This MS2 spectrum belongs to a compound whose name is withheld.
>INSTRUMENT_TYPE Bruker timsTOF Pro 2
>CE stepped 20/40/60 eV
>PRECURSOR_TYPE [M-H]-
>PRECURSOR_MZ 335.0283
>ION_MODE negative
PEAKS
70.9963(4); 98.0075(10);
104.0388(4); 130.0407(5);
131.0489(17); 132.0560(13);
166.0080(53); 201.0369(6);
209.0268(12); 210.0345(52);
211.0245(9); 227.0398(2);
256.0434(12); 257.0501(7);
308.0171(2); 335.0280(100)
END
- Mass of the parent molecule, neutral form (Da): 336.0351
- Can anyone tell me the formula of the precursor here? C13H11N4O3S2-
- Neutral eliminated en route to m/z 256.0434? CH3O2S
- Which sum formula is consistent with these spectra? C13H12N4O3S2
- Moieties: aniline nitrogen, sulfonamide, benzene ring, thiazole
- 2D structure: Cc1ncsc1-c1nc(-c2cccc(NS(C)(=O)=O)c2)no1
